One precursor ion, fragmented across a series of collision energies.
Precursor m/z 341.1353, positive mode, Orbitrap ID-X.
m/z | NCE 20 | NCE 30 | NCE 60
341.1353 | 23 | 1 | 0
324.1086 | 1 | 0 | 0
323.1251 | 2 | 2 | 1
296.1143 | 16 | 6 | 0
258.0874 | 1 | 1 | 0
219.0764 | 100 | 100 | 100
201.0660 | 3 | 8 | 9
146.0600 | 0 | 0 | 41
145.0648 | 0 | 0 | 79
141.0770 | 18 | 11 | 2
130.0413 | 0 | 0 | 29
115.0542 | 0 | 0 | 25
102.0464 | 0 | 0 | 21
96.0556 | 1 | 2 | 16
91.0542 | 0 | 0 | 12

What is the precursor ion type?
[M+H]+
Provide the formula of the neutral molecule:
C16H16N6O3
Structure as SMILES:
COc1cccc(-c2cc(C(=O)Nc3cnn(CC(N)=O)c3)[nH]n2)c1
